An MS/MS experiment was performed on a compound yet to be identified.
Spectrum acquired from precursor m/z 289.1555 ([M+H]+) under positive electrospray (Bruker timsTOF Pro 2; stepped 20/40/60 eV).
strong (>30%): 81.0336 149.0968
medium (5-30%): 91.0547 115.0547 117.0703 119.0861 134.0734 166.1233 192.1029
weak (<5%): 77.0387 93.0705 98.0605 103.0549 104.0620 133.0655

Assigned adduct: [M+H]+. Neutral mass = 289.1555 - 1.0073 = 288.1482 Da.
Candidates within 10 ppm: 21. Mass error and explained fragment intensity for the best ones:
C16H20N2O3 +2.9 ppm, 98%
C10H21N6O2P +6.5 ppm, 96%
C9H17FN8O2 +8.2 ppm, 98%
C11H18F2N6O -9.7 ppm, 93%
Tie-break: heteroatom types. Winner C16H20N2O3 (+2.9 ppm, RDBE 8); runner-up C9H17FN8O2 needs more element kinds.
The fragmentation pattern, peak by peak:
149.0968 C10H13O+, loss of C6H8N2O2
134.0734 C9H10O+, loss of C7H11N2O2
119.0861 C9H11+, loss of C7H10N2O3
91.0547 C7H7+, loss of C9H14N2O3; benzyl/tropylium
81.0336 C5H5O+, loss of C11H16N2O2
Possible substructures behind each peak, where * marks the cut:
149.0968 *CCc1cc(C)ccc1OC
134.0734 *Cc1cc(C)ccc1OC
119.0861 *CCc1cc(C)ccc1*
91.0547 *c1ccc(C)cc1*
Best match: c1c(C)ccc(OC)c1CCNC(=O)NCc1ccco1 [C16H20N2O3]
